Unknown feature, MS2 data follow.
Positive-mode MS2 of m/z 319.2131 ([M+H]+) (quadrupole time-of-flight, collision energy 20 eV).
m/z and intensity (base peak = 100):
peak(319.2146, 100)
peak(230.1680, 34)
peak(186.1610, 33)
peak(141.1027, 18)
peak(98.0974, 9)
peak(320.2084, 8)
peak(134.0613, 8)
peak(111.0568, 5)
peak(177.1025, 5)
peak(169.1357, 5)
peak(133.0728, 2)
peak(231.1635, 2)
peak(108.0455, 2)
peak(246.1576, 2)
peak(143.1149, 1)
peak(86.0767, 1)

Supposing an [M+H]+ ion, M works out to 319.2131 - 1.0073 = 318.2058 Da.
There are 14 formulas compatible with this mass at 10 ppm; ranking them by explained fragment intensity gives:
C17H26N4O2 +0.8 ppm, 90%
C10H23FN10O +5.6 ppm, 86%
C14H27FN4O3 -2.8 ppm, 80%
The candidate C17H26N4O2 wins on explained fragment intensity; error +0.8 ppm, RDBE 7.
Observed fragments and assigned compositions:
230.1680 C14H20N3+, loss of C3H7NO2
186.1610 C9H20N3O+, loss of C8H7NO
177.1025 C10H13N2O+, loss of C7H14N2O
169.1357 C9H17N2O+, loss of C8H10N2O
141.1027 C7H13N2O+, loss of C10H14N2O
134.0613 C8H8NO+, loss of C9H19N3O
111.0568 C5H7N2O+, loss of C12H20N2O
98.0974 C6H12N+, loss of C11H15N3O2
Substructure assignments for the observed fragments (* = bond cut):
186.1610 *N1CCN(C(=O)N(C)C)CC1(C)C
177.1025 *CCN(*)C(=O)CCc1ccncc1
134.0613 *C(=O)CCc1ccncc1
Annotated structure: N,N,3,3-tetramethyl-4-[3-(pyridin-4-yl)propanoyl]piperazine-1-carboxamide (C17H26N4O2), CN(C)C(=O)N1CCN(C(=O)CCc2ccncc2)C(C)(C)C1
